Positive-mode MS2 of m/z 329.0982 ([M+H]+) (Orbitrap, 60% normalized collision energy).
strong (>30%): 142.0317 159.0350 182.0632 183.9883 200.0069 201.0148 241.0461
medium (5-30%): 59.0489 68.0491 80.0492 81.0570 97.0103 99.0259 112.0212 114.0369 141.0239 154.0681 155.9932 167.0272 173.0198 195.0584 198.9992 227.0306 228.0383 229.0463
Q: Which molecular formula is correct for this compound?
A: C14H20N2O3S2
Q: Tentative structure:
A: CCC(Sc1nc2c(c(=O)n1CC)SC(C)C2)C(=O)OC
